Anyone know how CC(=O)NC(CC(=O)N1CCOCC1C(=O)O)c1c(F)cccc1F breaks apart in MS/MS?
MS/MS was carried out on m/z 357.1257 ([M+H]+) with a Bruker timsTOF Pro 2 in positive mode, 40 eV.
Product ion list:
86.0600 (4, C4H8NO+), 130.0506 (5, C5H8NO3+), 139.0360 (6, C8H5F2+), 142.0467 (100, C7H6F2N+), 167.0308 (45, C9H5F2O+), 184.0576 (14, C9H8F2NO+)
